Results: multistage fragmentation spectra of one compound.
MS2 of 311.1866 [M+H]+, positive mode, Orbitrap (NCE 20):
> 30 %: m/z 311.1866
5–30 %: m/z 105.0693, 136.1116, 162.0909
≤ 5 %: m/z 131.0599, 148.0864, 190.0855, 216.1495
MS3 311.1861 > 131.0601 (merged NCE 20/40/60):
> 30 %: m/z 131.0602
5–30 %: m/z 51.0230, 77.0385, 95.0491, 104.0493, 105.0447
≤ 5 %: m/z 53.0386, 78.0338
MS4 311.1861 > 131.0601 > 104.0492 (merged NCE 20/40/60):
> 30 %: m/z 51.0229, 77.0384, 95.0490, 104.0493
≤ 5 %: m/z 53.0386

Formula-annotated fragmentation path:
C18H23N4O+ -(C10H16N2O)-> C8H7N2+ -(CHN)-> C7H6N+
FORMULA: C18H22N4O
SMILES: CC(C)CC(C(=O)NCc1nc2ccccc2[nH]1)n1cccc1
